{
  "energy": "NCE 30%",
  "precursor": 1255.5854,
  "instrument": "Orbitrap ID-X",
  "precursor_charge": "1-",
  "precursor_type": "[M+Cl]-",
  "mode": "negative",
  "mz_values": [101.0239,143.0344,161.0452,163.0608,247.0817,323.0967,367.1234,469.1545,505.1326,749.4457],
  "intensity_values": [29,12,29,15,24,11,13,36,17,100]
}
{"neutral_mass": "1220.6190", "precursor_ion": "C59H96ClO26-", "fragments": "469.1545 C18H29O14-, 367.1234 C14H23O11-, 323.0967 C12H19O10-, 247.0817 C10H15O7-, 163.0608 C6H11O5-, 161.0452 C6H9O5-, 143.0344 C6H7O4-, 101.0239 C4H5O3-", "formula": "C59H96O26", "rdbe": "12", "class": "Terpene glycosides", "np_class": "Terpenoids > Triterpenoids", "groups": "ester; alcohol; glycoside; steroid-type tetracycle", "name": "Anemoside B4", "smiles": "C=C(C)C1CCC2(C(=O)OC3OC(COC4OC(CO)C(OC5OC(C)C(O)C(O)C5O)C(O)C4O)C(O)C(O)C3O)CCC3(C)C(CCC4C5(C)CCC(OC6OCC(O)C(O)C6OC6OC(C)C(O)C(O)C6O)C(C)(CO)C5CCC43C)C12", "main_family": "Ranunculaceae"}
